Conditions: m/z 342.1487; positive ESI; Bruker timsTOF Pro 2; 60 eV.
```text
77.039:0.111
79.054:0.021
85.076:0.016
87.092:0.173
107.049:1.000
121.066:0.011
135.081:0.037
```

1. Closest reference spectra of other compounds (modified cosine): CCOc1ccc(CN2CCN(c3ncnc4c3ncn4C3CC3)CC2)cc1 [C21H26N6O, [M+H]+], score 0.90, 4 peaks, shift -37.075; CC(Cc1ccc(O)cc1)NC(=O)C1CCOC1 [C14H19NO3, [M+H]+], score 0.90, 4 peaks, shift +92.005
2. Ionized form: [M+H]+
3. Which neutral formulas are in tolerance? C15H23N3O4S (+1.5 ppm), C16H16FN7O (+4.1 ppm), C16H24FN3S2 (+5.4 ppm), C14H26Cl2FN3O (-6.7 ppm), C15H20FN3O5 (+8.0 ppm); 53 CHNOPSFCl formulas within 10 ppm
4. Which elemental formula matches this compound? C15H23N3O4S
5. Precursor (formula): C15H24N3O4S+
6. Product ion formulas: 107.049 C7H7O+; 87.092 C4H11N2+; 77.039 C6H5+
7. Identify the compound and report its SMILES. c1cc(CCC(=O)N2CCN(S(N)(=O)=O)CC2)ccc1OCC
